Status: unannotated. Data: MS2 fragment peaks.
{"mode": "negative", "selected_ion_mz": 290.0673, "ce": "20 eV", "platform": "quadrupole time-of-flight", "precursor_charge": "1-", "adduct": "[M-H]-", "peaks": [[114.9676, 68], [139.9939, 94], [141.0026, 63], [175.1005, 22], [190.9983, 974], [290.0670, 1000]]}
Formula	C12H15F2NO3S
Smiles	CC(C)(C)NC(=O)c1ccc(S(=O)(=O)C(F)F)cc1
